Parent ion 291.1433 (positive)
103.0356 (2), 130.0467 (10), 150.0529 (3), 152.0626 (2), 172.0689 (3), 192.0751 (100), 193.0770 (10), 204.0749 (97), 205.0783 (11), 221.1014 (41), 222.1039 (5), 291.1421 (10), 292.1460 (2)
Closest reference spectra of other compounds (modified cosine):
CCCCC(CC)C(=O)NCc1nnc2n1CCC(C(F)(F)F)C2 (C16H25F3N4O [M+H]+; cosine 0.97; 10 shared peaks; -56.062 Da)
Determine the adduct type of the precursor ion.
[M+H]+
Enter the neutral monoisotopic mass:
290.1354
Possible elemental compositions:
C14H21ClF2N2 (-0.4 ppm), C12H17F3N4O (+2.0 ppm), C10H22F3N2O2P (-3.7 ppm), C7H20F2N6O2S (+8.2 ppm); 21 CHNOPSFCl formulas within 10 ppm
Give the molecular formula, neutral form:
C12H17F3N4O
Give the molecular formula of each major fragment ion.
221.1014 C8H12F3N4+, 204.0749 C8H9F3N3+, 192.0751 C7H9F3N3+
Molecular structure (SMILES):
CC(C)C(=O)NCc1nnc2n1CC(C(F)(F)F)CC2
MS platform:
Bruker timsTOF Pro 2
Energy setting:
40 eV
Collision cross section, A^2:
162.0
